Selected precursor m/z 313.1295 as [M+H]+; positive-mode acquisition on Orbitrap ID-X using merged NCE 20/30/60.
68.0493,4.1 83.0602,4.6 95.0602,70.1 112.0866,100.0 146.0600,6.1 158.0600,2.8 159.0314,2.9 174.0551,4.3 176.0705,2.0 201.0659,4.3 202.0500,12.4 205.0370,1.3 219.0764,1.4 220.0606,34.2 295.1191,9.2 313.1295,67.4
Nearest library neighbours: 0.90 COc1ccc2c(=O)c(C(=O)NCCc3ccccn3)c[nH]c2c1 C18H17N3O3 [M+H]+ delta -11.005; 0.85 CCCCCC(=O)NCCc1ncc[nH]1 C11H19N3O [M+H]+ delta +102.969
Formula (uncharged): C16H16N4O3
Major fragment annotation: 295.1191 C16H15N4O2+; 202.0500 C11H8NO3+; 201.0659 C11H9N2O2+; 174.0551 C10H8NO2+; 146.0600 C9H8NO+; 112.0866 C5H10N3+; 95.0602 C5H7N2+; 83.0602 C4H7N2+
Losses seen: H2O (water) to 295.1191
SMILES: c1(CCNC(=O)c2c[nH]c3cc(OC)ccc3c2=O)cnc[nH]1
